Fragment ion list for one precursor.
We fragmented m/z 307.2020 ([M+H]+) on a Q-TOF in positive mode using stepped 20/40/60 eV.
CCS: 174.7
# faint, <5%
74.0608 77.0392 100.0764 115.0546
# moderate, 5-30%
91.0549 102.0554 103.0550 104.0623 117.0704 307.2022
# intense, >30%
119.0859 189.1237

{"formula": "C17H26N2O3", "name": "2-[methyl({4-[1-(3-methylphenyl)ethyl]morpholin-2-yl}methyl)amino]acetic acid", "smiles": "OC(=O)CN(C)CC1CN(C(C)c2cccc(C)c2)CCO1"}
